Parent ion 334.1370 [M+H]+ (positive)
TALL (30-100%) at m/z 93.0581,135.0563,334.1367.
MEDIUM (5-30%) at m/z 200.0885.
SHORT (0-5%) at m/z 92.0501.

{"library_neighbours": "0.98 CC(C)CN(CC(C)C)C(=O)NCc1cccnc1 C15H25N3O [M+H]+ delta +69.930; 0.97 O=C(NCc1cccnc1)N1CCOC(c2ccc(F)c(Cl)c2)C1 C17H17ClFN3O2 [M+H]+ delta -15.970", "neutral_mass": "333.1289", "candidate_formulas": "C17H17F2N3O2 (+2.5 ppm), C14H21F2N3O2S (-7.6 ppm), C12H20FN5O3S (+7.9 ppm); 54 CHNOPSFCl formulas within 10 ppm", "formula": "C17H17F2N3O2", "smiles": "O=C(NCc1cccnc1)N1CCOC(c2ccc(F)c(F)c2)C1", "instrument": "Bruker timsTOF Pro 2", "collision_energy": "stepped 20/40/60 eV", "ccs": "167.8"}
